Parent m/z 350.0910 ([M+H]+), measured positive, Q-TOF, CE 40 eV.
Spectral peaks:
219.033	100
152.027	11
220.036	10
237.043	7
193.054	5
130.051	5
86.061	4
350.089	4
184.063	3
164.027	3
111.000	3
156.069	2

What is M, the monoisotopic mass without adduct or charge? 349.0829. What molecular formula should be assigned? C16H16ClN3O4. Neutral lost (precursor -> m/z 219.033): C5H9NO3. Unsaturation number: 10. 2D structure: c1ccc(-n2ncc(C(=O)N3CCOCC3C(=O)O)c2C)cc1Cl.
